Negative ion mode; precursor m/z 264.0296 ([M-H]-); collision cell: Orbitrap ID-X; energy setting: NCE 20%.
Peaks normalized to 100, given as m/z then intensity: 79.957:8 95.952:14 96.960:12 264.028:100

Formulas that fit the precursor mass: C7H11N3O6S (+0.1 ppm), C10H16ClNOS2 (+2.6 ppm), C9H16NO2PS2 (+3.3 ppm), C8H4FN7O3 (+3.4 ppm), C8H7N7O2S (-5.0 ppm); 18 CHNOPSFCl formulas within 5 ppm
Give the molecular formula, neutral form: C7H11N3O6S
Telltale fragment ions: 96.960 = hydrogen sulfate, 79.957 = SO3 radical anion
Molecule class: Amino acids, peptides, and analogues
Predicted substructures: amide, urea, piperidine
Name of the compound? Avibactam
Give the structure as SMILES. NC(=O)C1CCC2CN1C(=O)N2OS(=O)(=O)O
